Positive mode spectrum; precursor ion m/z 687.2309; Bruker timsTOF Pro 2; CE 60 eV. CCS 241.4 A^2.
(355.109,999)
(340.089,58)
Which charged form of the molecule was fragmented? [2M+Na]+. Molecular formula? C17H20N2O3S. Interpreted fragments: 355.109 C17H20N2NaO3S+.
